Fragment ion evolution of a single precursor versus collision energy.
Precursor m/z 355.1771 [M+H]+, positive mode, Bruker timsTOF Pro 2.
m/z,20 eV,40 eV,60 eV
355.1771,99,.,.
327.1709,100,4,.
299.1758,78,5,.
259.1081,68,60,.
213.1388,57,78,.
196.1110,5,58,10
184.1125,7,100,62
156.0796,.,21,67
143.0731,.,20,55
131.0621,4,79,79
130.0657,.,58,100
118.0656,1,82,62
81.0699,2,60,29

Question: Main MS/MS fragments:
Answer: 184.1125 C13H14N+; 143.0731 C10H9N+; 130.0657 C9H8N+; 118.0656 C8H8N+; 81.0699 C6H9+
Question: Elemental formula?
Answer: C19H22N4O3
Question: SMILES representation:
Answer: O=C(c1cn(C2COCC2O)nn1)N1CC2(CCCC2)c2ccccc21
